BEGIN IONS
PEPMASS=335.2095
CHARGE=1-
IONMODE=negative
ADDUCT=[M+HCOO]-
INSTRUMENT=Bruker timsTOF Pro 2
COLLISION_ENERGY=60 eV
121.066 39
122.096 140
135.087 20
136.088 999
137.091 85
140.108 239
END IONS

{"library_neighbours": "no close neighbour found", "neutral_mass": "290.2107", "formula": "C16H26N4O", "fragments": "140.108 C8H14NO-; 136.088 C7H10N3-; 122.096 C8H12N-", "smiles": "CCc1cc(NCCC(=O)NC2CCCCC2)nc(C)n1"}
